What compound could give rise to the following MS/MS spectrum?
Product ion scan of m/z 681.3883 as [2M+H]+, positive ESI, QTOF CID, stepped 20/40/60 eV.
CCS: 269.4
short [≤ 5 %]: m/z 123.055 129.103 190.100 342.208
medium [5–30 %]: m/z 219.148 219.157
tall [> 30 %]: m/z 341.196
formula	C19H24N4O2
name	1-{4-benzyl-octahydropyrrolo[3,4-b][1,4]oxazin-6-yl}-2-(5-methyl-1H-pyrazol-3-yl)ethan-1-one
smiles	Cc1cc(CC(=O)N2CC3OCCN(Cc4ccccc4)C3C2)n[nH]1
